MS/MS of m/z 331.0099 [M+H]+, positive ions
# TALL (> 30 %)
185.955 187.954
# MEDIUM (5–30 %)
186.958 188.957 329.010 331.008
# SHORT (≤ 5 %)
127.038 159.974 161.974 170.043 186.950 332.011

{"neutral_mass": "330.0038", "formula": "C12H15BrN2O2S", "smiles": "Cc1cc(Br)cc(S(=O)(=O)N(C)C(C)CC#N)c1", "instrument": "Bruker timsTOF Pro 2", "collision_energy": "20 eV", "ccs": "160.2"}
